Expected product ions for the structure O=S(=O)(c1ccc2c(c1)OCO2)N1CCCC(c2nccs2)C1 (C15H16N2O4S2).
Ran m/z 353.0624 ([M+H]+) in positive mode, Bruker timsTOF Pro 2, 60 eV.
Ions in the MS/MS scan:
|m/e|RelativeIntensity|assignment|
|---|---|---|
|82.066|11|C5H8N+|
|86.007|14|C3H4NS+|
|112.022|55|C5H6NS+|
|121.029|100|C7H5O2+|
|123.014|10|C6H5NS+|
|136.022|8|C7H6NS+|
|137.025|34||
|138.037|26|C7H8NS+|
Ion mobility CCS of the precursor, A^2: 174.2
